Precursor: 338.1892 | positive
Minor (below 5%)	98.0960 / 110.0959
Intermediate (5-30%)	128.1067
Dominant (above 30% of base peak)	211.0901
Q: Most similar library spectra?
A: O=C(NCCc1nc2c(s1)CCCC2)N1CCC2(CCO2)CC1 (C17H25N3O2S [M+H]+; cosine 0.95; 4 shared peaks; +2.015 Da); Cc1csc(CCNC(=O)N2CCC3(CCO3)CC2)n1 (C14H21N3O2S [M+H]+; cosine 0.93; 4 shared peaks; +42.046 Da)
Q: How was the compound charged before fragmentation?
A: [M+H]+
Q: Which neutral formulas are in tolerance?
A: C16H29ClFNO3 (-0.2 ppm), C17H27N3O2S (-1.4 ppm), C18H28NO3P (+3.7 ppm), C14H28FN3O3S (-4.8 ppm); 13 CHNOPSFCl formulas within 5 ppm
Q: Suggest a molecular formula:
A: C17H27N3O2S
Q: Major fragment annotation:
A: 211.0901 C10H15N2OS+; 128.1067 C7H14NO+
Q: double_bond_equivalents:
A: 6
Q: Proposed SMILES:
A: CC(C)(C)c1nc(CCNC(=O)N2CCC3(CCO3)CC2)cs1
Q: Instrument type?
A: Orbitrap ID-X
Q: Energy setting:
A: NCE 30%
